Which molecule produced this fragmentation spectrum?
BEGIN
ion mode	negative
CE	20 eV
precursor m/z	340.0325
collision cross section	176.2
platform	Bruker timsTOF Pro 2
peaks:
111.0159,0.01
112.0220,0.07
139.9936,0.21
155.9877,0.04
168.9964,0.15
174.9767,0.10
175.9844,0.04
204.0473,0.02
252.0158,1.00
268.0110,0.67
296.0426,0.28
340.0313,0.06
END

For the [M-H]- case the neutral comes to 340.0325 + 1.0073 = 341.0398 Da.
Even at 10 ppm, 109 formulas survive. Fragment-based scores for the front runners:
C12H9F2N5O3S +1.1 ppm, 100%
C14H15NO5S2 +1.8 ppm, 100%
C11H11ClF3N3O4 +2.2 ppm, 100%
C16H12N3O2PS +2.9 ppm, 100%
Parsimony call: C14H15NO5S2 (+1.8 ppm, RDBE 8) beats C12H9F2N5O3S, which covers the fragments equally but needs more heteroatom kinds.
Diagnostic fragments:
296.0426 C13H14NO3S2-, loss of carbon dioxide (CO2)
268.0110 C11H10NO3S2-, loss of C3H4O2
252.0158 C11H10NO2S2-, loss of C3H4O3
174.9767 C5H5NO2S2-, loss of C9H9O3
168.9964 C7H5O3S-, loss of C7H9NO2S
139.9936 C6H4O2S-, loss of C8H10NO3S
112.0220 C5H6NS-, loss of C9H8O5S
Substructures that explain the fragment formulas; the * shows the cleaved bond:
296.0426 *c1cc(S(=O)(=O)Nc2cscc2C)ccc1OCC
268.0110 *Oc1ccc(S(=O)(=O)Nc2cscc2C)cc1*
252.0158 *c1ccc(S(=O)(=O)Nc2cscc2C)cc1*
174.9767 *S(=O)(=O)Nc1cscc1C
We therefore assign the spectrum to CCOc1ccc(S(=O)(=O)Nc2cscc2C)cc1C(=O)O, a compound of formula C14H15NO5S2.
